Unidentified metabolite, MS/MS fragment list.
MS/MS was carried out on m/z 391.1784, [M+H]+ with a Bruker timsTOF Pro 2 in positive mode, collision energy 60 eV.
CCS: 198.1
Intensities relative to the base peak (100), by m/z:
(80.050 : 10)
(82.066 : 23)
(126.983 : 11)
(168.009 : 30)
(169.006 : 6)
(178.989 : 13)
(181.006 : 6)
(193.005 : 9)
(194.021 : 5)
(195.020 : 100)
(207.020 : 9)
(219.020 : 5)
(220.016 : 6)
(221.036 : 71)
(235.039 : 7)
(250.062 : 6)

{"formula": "C17H25F3N4OS", "smiles": "FC(F)(F)c1cnc(N2CCN(CC(=O)N3CC(C)CC(C)C3)CC2)s1"}
